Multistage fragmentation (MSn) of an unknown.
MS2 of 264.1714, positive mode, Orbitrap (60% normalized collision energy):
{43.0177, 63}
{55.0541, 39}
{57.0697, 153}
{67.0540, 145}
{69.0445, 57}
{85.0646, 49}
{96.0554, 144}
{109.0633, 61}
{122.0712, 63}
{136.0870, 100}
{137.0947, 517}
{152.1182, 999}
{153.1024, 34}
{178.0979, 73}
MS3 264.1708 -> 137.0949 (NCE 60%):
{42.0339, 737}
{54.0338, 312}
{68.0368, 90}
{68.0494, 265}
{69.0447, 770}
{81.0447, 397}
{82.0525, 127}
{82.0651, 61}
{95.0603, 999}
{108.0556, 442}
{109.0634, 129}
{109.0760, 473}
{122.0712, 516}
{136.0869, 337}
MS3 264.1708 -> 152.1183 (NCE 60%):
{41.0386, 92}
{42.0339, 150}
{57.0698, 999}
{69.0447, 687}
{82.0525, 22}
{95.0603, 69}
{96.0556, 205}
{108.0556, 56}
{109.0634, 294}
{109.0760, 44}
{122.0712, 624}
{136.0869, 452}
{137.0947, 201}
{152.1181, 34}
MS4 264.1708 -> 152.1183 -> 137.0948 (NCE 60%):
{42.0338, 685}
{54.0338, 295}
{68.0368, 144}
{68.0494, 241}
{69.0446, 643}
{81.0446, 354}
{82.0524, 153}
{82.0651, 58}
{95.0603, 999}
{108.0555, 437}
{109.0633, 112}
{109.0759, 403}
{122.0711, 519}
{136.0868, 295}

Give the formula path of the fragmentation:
C14H22N3O2+ -(C7H11O2)-> C7H11N3+
C14H22N3O2+ -(C6H8O2)-> C8H14N3+ -(CH3)-> C7H11N3+
Q: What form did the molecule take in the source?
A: [M+H]+
Q: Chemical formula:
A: C14H21N3O2
Q: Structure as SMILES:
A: CC(C)(C)c1ncc(NC(=O)C2CCOCC2)cn1
